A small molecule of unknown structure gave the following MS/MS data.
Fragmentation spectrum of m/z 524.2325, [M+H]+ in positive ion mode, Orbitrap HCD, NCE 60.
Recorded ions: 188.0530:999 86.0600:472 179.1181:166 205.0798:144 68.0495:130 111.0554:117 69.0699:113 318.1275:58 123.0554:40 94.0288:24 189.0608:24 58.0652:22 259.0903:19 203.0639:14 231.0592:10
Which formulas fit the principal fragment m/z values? 205.0798 C11H13N2S+; 188.0530 C11H10NS+; 179.1181 C10H15N2O+; 86.0600 C4H8NO+; 68.0495 C4H6N+
Which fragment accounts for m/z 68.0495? C4H6N+
What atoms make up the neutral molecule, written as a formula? C27H33N5O4S
How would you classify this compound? Carboxylic acids and derivatives / Amino acids, peptides, and analogues
Proposed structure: Cc1ncsc1-c1ccc(CNC(=O)C2CC(O)CN2C(=O)C(NC(=O)C2(C#N)CC2)C(C)(C)C)cc1
